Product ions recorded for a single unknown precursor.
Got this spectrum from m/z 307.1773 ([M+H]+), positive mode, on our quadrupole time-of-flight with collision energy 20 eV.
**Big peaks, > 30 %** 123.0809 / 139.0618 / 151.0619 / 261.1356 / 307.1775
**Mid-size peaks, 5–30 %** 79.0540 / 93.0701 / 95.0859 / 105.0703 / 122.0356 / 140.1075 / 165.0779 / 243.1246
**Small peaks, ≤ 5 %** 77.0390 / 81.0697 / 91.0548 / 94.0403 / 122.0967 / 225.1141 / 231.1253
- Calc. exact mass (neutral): 306.1692
- What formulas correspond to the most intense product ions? 261.1356 C13H17N4O2+, 151.0619 C6H7N4O+, 139.0618 C5H7N4O+, 123.0809 C8H11O+, 122.0356 C5H4N3O+
- Which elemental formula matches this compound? C15H22N4O3
- Functional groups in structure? amide; aniline nitrogen
- What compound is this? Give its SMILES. CCOC1CC(NC(=O)c2nccnc2N)C12CCOCC2
